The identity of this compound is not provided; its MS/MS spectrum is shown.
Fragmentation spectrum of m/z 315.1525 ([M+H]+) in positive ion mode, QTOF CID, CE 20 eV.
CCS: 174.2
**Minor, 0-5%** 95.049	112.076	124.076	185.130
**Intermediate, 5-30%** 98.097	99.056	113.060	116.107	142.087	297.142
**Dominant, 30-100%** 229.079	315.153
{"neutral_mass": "314.1442", "precursor_ion": "C15H21F2N2O3+", "fragments": "297.142 C15H19F2N2O2+; 229.079 C10H11F2N2O2+; 98.097 C6H12N+", "neutral_losses": "H2O (water) to 297.142", "formula": "C15H20F2N2O3", "rdbe": "6", "groups": "alcohol, urea, benzene ring, aryl fluoride", "smiles": "CC(C)(O)C1CN(C(=O)NCCOc2ccc(F)cc2F)C1"}
